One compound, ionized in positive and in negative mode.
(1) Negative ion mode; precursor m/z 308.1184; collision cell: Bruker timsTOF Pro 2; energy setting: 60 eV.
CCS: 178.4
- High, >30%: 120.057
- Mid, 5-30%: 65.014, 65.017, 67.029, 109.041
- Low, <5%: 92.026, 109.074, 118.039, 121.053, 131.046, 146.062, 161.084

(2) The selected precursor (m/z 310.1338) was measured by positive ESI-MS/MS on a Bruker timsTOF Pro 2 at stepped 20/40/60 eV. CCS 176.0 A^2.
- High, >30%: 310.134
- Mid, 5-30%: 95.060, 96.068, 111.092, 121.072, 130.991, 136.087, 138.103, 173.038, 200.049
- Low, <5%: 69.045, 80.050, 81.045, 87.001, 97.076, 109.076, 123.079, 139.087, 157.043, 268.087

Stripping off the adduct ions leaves 309.1257 from 308.1184 as [M-H]-; 309.1265 from 310.1338 as [M+H]+.
1. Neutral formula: C13H19N5O2S
2. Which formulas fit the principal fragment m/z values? from the [M+H]+ precursor, 200.049 C7H10N3O2S+, 138.103 C7H12N3+, 136.087 C7H10N3+, 130.991 C3H3N2O2S+, 111.092 C6H11N2+
3. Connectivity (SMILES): O=S(=O)(Nc1cc(CC)nc(C)n1)c1cn(C(C)C)cn1
